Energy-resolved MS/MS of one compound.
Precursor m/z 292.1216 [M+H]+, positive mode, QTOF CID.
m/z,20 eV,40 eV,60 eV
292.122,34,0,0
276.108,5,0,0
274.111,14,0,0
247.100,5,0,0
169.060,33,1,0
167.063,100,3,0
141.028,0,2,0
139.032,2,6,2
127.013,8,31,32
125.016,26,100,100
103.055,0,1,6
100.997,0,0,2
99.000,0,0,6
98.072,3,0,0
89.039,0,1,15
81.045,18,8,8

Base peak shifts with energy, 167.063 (C10H12Cl+) first, then 125.016 (C7H6Cl+) at the top of the ramp.
{"fragments": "274.111 C15H17ClN3+, 167.063 C10H12Cl+, 125.016 C7H6Cl+, 89.039 C7H5+, 81.045 C4H5N2+", "formula": "C15H18ClN3O", "smiles": "CC(C)(Cc1cccc(Cl)c1)C(=O)NCc1cc[nH]n1", "name": "3-(3-chlorophenyl)-2,2-dimethyl-N-[(1H-pyrazol-3-yl)methyl]propanamide"}
